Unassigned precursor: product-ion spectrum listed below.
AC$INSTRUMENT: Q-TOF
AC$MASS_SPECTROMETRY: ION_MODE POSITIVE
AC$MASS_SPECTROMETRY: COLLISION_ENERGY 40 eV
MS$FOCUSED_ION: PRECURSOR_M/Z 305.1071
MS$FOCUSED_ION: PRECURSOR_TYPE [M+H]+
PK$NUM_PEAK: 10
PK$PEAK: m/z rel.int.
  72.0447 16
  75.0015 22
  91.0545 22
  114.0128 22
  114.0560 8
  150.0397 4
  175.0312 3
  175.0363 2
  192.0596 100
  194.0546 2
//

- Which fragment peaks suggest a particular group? 91.0545 = benzyl/tropylium
- Chemical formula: C14H16N4O2S
- What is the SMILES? CC(=O)NCCC(=O)Nc1nnc(Cc2ccccc2)s1
